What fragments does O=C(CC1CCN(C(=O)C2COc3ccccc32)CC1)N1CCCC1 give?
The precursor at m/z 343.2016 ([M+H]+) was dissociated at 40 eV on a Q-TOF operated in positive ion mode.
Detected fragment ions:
72.0810 / 14 C4H10N+, 82.0653 / 19 C5H8N+, 83.0493 / 4 C5H7O+, 91.0546 / 61 C7H7+, 98.0605 / 8 C5H8NO+, 119.0493 / 100 C8H7O+, 126.0916 / 91 C7H12NO+, 136.0875 / 7 C9H12O+, 137.0952 / 10 C9H13O+, 164.1187 / 10 C11H16O+, 180.1388 / 24 C11H18NO+, 197.1658 / 6 C11H21N2O+
CCS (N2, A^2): 180.9
